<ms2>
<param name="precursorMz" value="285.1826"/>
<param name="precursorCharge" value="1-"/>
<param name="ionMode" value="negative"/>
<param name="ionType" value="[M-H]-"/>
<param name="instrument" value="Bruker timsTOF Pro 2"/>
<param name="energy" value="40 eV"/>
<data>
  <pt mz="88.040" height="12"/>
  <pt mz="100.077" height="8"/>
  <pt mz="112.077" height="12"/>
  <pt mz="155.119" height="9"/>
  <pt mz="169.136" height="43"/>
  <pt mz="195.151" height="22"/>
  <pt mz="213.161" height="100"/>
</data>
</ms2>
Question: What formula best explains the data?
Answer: C14H26N2O4
Question: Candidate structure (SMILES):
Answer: CC1CN(C(C(=O)NCCC(=O)O)C(C)C)CC(C)O1
